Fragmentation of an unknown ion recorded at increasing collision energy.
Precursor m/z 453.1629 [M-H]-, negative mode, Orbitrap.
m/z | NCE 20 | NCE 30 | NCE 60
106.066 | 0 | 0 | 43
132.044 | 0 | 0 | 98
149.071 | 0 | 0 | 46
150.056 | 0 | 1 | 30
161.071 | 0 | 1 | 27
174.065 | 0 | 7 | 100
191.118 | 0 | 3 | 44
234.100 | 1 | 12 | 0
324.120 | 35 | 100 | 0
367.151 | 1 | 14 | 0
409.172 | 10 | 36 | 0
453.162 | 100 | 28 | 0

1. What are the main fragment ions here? 409.172 C19H21N8O3-, 191.118 C11H15N2O-, 161.071 C9H9N2O-, 150.056 C8H8NO2-, 149.071 C8H9N2O-, 106.066 C7H8N-
2. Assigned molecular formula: C20H22N8O5
3. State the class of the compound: Carboxylic acids and derivatives / Amino acids, peptides, and analogues
4. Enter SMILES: C(=O)(O)CCC(NC(=O)c1ccc(N(C)Cc2cnc3nc(N)nc(N)c3n2)cc1)C(=O)O
5. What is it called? methotrexate
